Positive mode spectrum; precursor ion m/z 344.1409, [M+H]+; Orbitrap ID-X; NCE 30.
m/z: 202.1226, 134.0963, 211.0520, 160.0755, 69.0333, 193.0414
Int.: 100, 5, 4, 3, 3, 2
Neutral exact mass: 343.1339
Composition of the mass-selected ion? C20H23ClNO2+
Exercise: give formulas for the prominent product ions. 211.0520 C11H12ClO2+, 202.1226 C13H16NO+, 160.0755 C10H10NO+, 134.0963 C9H12N+, 69.0333 C4H5O+
Peak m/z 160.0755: C10H10NO+
From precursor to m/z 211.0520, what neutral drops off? C9H11N
Which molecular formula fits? C20H22ClNO2
What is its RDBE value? 10
Functional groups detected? amide; benzene ring; aryl chloride
Annotated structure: c1cccc2c1N(C(=O)CCCOc1ccc(Cl)cc1C)CCC2
